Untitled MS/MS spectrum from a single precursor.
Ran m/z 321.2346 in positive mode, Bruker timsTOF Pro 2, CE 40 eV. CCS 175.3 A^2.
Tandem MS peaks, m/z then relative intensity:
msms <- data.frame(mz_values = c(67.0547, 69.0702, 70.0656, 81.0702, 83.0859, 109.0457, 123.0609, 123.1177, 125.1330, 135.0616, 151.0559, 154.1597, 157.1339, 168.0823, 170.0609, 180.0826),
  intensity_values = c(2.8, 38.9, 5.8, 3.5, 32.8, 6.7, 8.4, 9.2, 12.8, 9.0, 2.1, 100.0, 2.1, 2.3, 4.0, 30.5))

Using [M+H]+, the arithmetic 321.2346 - 1.0073 gives 320.2273 Da for M.
Within 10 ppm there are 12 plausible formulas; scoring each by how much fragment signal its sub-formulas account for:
C19H29FN2O +2.9 ppm, 99%
C11H28N8O3 -3.5 ppm, 77%
C22H28N2 +6.5 ppm, 89%
C12H26F2N8 +7.7 ppm, 88%
Since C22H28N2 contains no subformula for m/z 135.0616, and C19H29FN2O yields C9H8F+, the latter is preferred.
Best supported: C19H29FN2O, mass error +2.9 ppm, RDBE 6.
Identify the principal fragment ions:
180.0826 C10H11FNO+, loss of C9H19N
154.1597 C10H20N+, loss of C9H10FNO
135.0616 C9H8F+, loss of C10H22N2O
125.1330 C9H17+, loss of C10H13FN2O
123.1177 C9H15+, loss of C10H15FN2O
123.0609 C8H8F+, loss of C11H22N2O
109.0457 C7H6F+, loss of C12H24N2O; fluorobenzyl
83.0859 C6H11+, loss of C13H19FN2O
69.0702 C5H9+, loss of C14H21FN2O
Bond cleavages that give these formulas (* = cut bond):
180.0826 *CC(Cc1ccc(F)cc1)C(N)=O
154.1597 *CNC1CCC(C(C)C)CC1
135.0616 *CC(*)Cc1ccc(F)cc1
125.1330 *C1CCC(C(C)C)CC1
With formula C19H29FN2O, the structure that explains the spectrum is C(NC1CCC(C(C)C)CC1)C(Cc1ccc(F)cc1)C(N)=O.
